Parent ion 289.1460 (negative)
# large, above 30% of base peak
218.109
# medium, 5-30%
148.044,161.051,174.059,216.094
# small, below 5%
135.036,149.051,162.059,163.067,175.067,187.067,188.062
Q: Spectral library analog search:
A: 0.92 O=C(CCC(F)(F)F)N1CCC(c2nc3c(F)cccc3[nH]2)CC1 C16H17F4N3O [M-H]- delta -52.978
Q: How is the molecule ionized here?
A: [M-H]-
Q: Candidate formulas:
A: C10H19F5N4 (+1.0 ppm), C10H22N6O2S (+2.7 ppm), C15H19FN4O (-3.5 ppm), C7H21ClF2N8 (-4.5 ppm); 8 CHNOPSFCl formulas within 5 ppm
Q: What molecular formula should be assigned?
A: C15H19FN4O
Q: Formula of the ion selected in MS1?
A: C15H18FN4O-
Q: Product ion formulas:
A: 218.109 C12H13FN3-, 216.094 C12H11FN3-, 161.051 C9H6FN2-
Q: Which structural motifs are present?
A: urea, benzene ring, piperidine, imidazole, aryl fluoride
Q: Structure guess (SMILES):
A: CCNC(=O)N1CCC(c2nc3c(F)cccc3[nH]2)CC1
Q: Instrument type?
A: Orbitrap ID-X
Q: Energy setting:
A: 60% (normalized)
